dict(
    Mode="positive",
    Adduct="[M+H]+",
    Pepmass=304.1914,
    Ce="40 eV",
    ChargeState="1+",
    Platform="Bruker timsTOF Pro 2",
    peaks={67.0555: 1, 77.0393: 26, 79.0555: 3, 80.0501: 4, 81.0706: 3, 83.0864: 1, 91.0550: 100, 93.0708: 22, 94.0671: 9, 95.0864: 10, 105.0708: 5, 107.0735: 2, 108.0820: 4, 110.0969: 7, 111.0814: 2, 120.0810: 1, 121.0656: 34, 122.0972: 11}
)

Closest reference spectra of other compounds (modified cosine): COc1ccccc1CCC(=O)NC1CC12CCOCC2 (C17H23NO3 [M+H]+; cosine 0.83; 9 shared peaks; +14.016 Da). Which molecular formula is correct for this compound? C18H25NO3. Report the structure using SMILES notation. CCOC1CC(NC(=O)COc2ccccc2C)C12CCC2. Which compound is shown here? N-{3-ethoxyspiro[3.3]heptan-1-yl}-2-(2-methylphenoxy)acetamide.
